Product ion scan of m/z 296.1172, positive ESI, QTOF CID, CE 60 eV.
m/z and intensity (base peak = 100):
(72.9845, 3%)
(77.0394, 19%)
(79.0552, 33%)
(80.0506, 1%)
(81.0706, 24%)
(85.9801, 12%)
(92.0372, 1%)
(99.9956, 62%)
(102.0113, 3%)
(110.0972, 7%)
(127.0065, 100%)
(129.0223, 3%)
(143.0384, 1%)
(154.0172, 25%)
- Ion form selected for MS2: [M+H]+
- Propose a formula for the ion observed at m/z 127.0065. C5H4ClN2+
- Assigned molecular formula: C14H18ClN3O2
- Predicted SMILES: Cc1ncc(Cl)c(C(=O)N2CCOC3(CCCC3)C2)n1
